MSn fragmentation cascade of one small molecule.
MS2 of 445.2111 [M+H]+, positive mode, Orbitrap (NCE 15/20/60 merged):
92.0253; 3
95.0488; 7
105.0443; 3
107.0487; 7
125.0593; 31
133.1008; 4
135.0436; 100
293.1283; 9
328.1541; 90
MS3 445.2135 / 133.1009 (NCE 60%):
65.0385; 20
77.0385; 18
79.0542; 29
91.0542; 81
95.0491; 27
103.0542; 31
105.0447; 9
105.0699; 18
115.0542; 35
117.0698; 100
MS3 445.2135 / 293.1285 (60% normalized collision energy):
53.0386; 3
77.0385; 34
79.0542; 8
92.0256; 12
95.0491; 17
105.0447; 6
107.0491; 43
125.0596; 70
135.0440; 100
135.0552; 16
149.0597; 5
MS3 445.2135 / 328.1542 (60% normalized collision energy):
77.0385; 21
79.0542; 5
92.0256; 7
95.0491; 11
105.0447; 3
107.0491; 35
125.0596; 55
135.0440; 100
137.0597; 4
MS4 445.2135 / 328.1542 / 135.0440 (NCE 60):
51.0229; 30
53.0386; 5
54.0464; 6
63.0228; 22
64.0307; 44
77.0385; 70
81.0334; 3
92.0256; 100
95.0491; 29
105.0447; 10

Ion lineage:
C27H29N2O4+, minus C17H16N2O4 gives C10H13+
C27H29N2O4+, minus C9H12O2 gives C18H17N2O2+
C27H29N2O4+, minus C8H7N gives C19H22NO4+, minus C11H15NO2 gives C8H7O2+
FORMULA	C27H28N2O4
SMILES	C(C)Oc1ccc(C(CNC(=O)c2cccc(OC)c2)c2c[nH]c3ccccc23)cc1OC
